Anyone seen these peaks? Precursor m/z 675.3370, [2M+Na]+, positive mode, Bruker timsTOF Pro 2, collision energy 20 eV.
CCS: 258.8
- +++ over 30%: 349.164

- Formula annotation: C18H22N4O2
- Fragment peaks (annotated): 349.164 C18H22N4NaO2+
